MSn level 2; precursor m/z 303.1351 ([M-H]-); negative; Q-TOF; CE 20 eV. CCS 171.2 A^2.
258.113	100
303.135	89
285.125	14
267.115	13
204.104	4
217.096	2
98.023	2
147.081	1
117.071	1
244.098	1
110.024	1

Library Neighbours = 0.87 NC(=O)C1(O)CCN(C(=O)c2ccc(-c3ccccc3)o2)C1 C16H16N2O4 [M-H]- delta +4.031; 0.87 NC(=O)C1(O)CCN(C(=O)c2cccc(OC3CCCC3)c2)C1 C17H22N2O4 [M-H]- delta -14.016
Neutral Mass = 304.1423
Formula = C16H20N2O4
Smiles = COc1cccc(C2(C(=O)N3CCC(O)(C(N)=O)C3)CC2)c1
